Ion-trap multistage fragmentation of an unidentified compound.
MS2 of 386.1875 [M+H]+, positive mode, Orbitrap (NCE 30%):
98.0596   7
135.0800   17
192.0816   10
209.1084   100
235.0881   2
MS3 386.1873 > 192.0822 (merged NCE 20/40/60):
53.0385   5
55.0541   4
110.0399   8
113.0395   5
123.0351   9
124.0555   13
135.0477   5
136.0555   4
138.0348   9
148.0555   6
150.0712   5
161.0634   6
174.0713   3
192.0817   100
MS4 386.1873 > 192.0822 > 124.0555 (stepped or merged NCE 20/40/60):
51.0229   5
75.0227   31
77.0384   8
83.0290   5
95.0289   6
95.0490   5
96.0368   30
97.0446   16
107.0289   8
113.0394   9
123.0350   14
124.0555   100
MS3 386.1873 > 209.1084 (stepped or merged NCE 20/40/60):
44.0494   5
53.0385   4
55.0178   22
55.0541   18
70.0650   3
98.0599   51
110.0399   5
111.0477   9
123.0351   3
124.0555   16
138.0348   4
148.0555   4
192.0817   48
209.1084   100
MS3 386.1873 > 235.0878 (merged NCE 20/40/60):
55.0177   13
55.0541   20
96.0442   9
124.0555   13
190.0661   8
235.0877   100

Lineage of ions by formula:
C21H25FN3O3+ -(C10H14N2O2)-> C11H11FNO+ -(C4H4O)-> C7H7FN+
C21H25FN3O3+ -(C10H11NO2)-> C11H14FN2O+
C21H25FN3O3+ -(C9H13NO)-> C12H12FN2O2+
1. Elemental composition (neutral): C21H24FN3O3
2. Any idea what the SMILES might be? COc1ccc(CCNC(=O)NCC2CC(=O)N(c3ccc(F)cc3)C2)cc1
